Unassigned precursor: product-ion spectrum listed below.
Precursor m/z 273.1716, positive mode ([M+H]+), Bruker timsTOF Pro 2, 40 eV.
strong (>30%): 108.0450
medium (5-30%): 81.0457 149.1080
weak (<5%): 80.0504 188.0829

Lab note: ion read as [M+H]+, so M = 273.1716 - 1.0073 = 272.1643 Da.
Formula: C15H20N4O, +2.2 ppm, RDBE 8 (one of 10 candidates at 10 ppm).
Fragments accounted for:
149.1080 C9H13N2+, loss of C6H8N2O
108.0450 C6H6NO+, loss of C9H15N3
81.0457 C4H5N2+, loss of C11H16N2O
80.0504 C5H6N+, loss of C10H15N3O
Structural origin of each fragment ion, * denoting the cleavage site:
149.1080 *Cc1ccn(C2CCCC2)n1
108.0450 *C(=O)c1cc[nH]c1C
81.0457 *Cc1ccn(*)n1
80.0504 *c1cc[nH]c1C
Our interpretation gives N-[(1-cyclopentyl-1H-pyrazol-3-yl)methyl]-2-methyl-1H-pyrrole-3-carboxamide (C15H20N4O): Cc1[nH]ccc1C(=O)NCc1ccn(C2CCCC2)n1
